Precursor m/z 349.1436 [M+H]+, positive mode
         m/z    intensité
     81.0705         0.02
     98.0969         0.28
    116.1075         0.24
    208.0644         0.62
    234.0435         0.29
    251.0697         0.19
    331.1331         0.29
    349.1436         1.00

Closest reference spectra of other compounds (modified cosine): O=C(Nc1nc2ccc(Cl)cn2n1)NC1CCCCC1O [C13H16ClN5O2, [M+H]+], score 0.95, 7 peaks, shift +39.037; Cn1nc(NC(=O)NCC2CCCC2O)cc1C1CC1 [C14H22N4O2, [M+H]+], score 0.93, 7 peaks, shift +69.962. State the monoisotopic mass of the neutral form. 348.1353. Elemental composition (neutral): C17H21ClN4O2. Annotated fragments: 331.1331 C17H20ClN4O+, 234.0435 C11H9ClN3O+, 208.0644 C10H11ClN3+, 116.1075 C6H14NO+, 98.0969 C6H12N+. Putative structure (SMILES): Cc1cn(-c2ccc(Cl)cc2)nc1NC(=O)NC1CCCCC1O. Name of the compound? 3-[1-(4-chlorophenyl)-4-methyl-1H-pyrazol-3-yl]-1-(2-hydroxycyclohexyl)urea. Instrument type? Bruker timsTOF Pro 2. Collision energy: 20 eV. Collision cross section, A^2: 184.8.
